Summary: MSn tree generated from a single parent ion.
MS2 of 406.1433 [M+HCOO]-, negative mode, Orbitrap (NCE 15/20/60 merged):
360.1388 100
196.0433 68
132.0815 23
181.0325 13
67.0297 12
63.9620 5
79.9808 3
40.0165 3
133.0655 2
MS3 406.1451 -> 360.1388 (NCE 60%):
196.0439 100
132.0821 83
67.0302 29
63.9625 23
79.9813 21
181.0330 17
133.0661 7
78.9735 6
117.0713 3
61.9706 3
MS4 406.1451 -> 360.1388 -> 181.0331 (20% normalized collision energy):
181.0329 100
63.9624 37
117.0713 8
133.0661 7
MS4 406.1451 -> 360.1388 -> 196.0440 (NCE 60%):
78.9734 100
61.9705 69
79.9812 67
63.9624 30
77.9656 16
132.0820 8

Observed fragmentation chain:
C19H24N3O5S- -(CH2O2)-> C18H22N3O3S- -(C9H13N3O)-> C9H9O2S-
C19H24N3O5S- -(CH2O2)-> C18H22N3O3S- -(C9H12N2O)-> C9H10NO2S-
1. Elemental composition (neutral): C18H23N3O3S
2. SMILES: C1CC1c1cccc(S(=O)(=O)NC2CC(Cn3cccn3)CC2O)c1
